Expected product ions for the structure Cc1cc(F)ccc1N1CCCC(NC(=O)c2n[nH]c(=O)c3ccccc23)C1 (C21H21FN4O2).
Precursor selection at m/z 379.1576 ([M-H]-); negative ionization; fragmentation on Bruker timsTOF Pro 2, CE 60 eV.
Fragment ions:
145.0411 100 C8H5N2O-
102.0347 20 C7H4N-
117.0453 11 C7H5N2-
127.0297 7 C8H3N2-
